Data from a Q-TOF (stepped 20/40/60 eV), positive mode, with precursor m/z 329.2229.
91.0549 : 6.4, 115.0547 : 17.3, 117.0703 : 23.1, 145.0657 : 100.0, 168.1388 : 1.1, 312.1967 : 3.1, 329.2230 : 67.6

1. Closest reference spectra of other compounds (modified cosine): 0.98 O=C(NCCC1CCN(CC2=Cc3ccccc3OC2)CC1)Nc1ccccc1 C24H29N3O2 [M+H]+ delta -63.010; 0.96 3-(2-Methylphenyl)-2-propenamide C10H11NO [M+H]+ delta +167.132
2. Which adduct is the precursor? [M+H]+
3. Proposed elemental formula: C20H28N2O2
4. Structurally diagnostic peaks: 91.0549 = benzyl/tropylium
5. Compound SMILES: NC1CCOC(C2CCN(C(=O)c3ccc4c(c3)CCC4)CC2)C1
